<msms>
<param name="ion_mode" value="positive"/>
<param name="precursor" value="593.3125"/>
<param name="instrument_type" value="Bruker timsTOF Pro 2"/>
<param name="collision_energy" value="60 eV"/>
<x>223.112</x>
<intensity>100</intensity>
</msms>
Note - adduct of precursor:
[2M+H]+
Candidate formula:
C18H20N2O2
Structure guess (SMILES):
CNC(=O)NCc1ccc(-c2ccc3c(c2)CC(C)O3)cc1
Give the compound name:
3-methyl-1-{[4-(2-methyl-2,3-dihydro-1-benzofuran-5-yl)phenyl]methyl}urea
